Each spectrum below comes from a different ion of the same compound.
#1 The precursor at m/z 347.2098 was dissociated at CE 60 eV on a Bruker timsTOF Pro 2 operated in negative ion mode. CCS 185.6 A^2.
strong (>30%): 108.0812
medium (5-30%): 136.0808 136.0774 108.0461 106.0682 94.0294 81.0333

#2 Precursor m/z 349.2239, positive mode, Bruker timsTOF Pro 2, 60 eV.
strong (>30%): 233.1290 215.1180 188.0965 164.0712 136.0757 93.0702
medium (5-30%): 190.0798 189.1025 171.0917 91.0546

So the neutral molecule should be 348.2171 from 347.2098 as [M-H]-; 348.2166 from 349.2239 as [M+H]+.
FORMULA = C18H28N4O3
FRAGMENTS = from the [M+H]+ precursor, 233.1290 C13H17N2O2+; 215.1180 C13H15N2O+; 188.0965 C11H12N2O+; 164.0712 C9H10NO2+; 136.0757 C8H10NO+
SMILES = CCNC(=O)CN1CCCN(C(=O)c2cc(O)nc(C(C)C)c2)CC1
